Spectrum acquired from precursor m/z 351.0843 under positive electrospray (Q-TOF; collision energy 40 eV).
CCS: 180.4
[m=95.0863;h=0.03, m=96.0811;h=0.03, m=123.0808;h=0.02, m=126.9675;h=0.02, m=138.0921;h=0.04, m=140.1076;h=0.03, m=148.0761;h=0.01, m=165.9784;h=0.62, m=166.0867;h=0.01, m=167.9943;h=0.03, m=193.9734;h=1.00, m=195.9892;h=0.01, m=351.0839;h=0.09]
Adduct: [M+H]+
Neutral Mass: 350.0759
Formula: C16H18N2O3S2
Fragments: 193.9734 C8H4NOS2+, 165.9784 C7H4NS2+, 138.0921 C8H12NO+
Smiles: N1(C(=O)c2cnc(-c3ccsc3)s2)CCCC(CCC(=O)O)C1
